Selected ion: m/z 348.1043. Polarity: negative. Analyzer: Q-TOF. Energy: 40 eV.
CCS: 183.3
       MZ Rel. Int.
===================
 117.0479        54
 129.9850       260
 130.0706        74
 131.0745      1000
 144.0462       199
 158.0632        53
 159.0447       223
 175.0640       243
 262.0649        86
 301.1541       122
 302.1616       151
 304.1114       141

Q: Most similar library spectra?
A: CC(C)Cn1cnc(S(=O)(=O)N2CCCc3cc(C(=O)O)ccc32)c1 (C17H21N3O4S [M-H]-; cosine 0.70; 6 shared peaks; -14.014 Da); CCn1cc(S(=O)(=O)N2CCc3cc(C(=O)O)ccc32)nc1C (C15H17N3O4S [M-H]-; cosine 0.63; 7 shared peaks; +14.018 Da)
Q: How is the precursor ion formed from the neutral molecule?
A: [M-H]-
Q: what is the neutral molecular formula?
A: C16H19N3O4S
Q: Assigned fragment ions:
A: 175.0640 C10H9NO2-, 131.0745 C9H9N-, 129.9850 C3H2N2O2S-
Q: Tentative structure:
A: CC(C)n1cnc(S(=O)(=O)N2CCCc3cc(C(=O)O)ccc32)c1
Q: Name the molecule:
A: 1-{[1-(propan-2-yl)-1H-imidazol-4-yl]sulfonyl}-1,2,3,4-tetrahydroquinoline-6-carboxylic acid
